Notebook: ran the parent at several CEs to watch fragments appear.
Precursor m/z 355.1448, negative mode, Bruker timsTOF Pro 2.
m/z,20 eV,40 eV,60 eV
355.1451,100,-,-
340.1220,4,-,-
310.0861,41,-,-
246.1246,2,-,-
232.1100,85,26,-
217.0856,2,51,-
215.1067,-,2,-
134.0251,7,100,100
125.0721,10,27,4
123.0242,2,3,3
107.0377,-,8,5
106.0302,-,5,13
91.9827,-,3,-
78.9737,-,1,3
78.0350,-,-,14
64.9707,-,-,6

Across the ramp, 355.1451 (C15H23N4O4S-) is the base peak at the low end and 134.0251 (C7H4NO2-) at the high end.
Adduct: [M-H]-
Fragments: 310.0861 C13H16N3O4S-, 232.1100 C12H14N3O2-, 134.0251 C7H4NO2-, 125.0721 C6H9N2O-, 106.0302 C6H4NO-, 78.0350 C5H4N-
Formula: C15H24N4O4S
Smiles: COc1ccc(NC(=O)CN2CCN(S(=O)(=O)N(C)C)CC2)cc1
